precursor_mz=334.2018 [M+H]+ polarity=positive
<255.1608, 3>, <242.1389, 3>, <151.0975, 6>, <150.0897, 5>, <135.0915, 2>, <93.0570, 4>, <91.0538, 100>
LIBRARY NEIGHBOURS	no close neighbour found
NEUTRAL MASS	333.1953
FORMULA	C20H23N5
SMILES	c1ccc(Cn2cnnc2C2CCCN(Cc3ccccn3)C2)cc1
INSTRUMENT	Orbitrap ID-X
COLLISION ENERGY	60% (normalized)
